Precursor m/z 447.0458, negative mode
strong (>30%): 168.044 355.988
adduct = [M-H]-
formula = C22H17BrN4O2
groups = benzene ring, aryl bromide
smiles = O=c1[nH]ncc(NN=Cc2c(OCc3ccccc3)ccc3ccccc23)c1Br
instrument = Orbitrap ID-X
collision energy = NCE 20
